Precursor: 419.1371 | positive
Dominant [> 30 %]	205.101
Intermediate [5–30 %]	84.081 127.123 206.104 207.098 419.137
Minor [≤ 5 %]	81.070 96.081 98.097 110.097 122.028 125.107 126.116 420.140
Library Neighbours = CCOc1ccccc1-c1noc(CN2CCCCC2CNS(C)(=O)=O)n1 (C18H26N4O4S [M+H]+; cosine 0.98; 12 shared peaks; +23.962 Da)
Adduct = [M+H]+
Neutral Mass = 418.1286
Formula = C17H21F3N4O3S
Smiles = CS(=O)(=O)NCC1CCCCN1Cc1nc(-c2cccc(C(F)(F)F)c2)no1
Instrument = Bruker timsTOF Pro 2
Collision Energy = stepped 20/40/60 eV
Ccs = 194.8
